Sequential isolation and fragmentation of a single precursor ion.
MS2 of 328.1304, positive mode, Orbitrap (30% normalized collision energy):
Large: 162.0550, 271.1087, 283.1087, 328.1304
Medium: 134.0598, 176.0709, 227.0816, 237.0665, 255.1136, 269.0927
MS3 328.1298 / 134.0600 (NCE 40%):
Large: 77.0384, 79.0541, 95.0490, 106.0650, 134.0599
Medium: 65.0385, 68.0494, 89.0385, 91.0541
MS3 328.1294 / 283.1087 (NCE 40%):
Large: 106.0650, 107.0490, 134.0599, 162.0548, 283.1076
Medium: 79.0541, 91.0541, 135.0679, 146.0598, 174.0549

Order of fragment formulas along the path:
C17H18N3O4+, minus C9H10N2O3 gives C8H8NO+
C17H18N3O4+, minus CH3NO gives C16H15N2O3+
adduct: [M+H]+
formula: C17H17N3O4
smiles: NC(=O)COc1ccc(NC(=O)c2cc(C3CC3)[nH]c(=O)c2)cc1
